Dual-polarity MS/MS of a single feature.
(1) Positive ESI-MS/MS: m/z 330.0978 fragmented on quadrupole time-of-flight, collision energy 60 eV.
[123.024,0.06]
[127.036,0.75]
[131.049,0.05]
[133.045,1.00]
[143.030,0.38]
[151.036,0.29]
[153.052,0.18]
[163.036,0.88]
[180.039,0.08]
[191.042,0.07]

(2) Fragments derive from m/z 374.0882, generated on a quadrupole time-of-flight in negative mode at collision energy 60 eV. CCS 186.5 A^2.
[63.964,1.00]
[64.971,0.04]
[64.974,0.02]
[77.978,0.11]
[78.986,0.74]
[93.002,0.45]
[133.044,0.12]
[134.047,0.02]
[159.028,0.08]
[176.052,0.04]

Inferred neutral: 329.0905 from 330.0978 as [M+H]+, 329.0900 from 374.0882 as [M+HCOO]-
formula: C15H17F2NO3S
fragments: from the [M+HCOO]- precursor, 133.044 C9H6F-, 93.002 C2H5O2S-, 78.986 CH3O2S-, 77.978 CH2O2S-, 63.964 O2S-
smiles: C1CC(NC(=O)C2CC2c2cccc(F)c2F)CS(=O)(=O)C1
